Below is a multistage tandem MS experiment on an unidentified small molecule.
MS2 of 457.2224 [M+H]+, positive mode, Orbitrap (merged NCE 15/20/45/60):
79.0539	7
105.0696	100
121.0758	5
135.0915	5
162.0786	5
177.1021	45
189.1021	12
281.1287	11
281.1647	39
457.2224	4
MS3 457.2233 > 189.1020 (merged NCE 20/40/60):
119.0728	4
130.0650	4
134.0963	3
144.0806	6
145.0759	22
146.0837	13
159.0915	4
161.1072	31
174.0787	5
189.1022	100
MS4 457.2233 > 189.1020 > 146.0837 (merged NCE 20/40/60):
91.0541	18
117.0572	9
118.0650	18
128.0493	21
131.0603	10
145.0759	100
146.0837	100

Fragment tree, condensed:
C27H29N4O3+ -(C16H16N2O2)-> C11H13N2O+ -(C2H3O)-> C9H10N2+
What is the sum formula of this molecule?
C27H28N4O3
Candidate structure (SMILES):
Cc1ccc(CNC(=O)c2cccc(CNC(=O)Nc3ccc4c(c3)CCC(=O)N4C)c2)cc1
